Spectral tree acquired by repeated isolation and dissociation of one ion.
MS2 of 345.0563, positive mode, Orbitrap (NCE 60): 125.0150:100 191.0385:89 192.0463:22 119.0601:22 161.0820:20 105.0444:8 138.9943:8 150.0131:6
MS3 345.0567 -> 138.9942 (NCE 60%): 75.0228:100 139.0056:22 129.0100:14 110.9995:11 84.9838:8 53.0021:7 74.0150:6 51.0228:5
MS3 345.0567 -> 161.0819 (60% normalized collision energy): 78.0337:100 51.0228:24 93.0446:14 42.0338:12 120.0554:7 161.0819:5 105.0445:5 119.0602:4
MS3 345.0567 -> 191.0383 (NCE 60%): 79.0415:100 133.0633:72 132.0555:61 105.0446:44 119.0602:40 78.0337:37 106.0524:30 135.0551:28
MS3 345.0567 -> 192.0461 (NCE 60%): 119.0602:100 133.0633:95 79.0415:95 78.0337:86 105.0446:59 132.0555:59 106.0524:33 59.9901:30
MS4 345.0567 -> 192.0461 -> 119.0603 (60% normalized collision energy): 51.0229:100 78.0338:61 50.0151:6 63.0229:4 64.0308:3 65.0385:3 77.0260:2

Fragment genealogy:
C16H14ClN4OS+ -(C9H10N4S)-> C7H4ClO+
C16H14ClN4OS+ -(C8H5ClOS)-> C8H9N4+
C16H14ClN4OS+ -(C8H7ClO)-> C8H7N4S+
C16H14ClN4OS+ -(C8H6ClO)-> C8H8N4S+
ADDUCT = [M+H]+
FORMULA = C16H13ClN4OS
SMILES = Cn1c(SCC(=O)c2ccc(Cl)cc2)nnc1-c1cccnc1
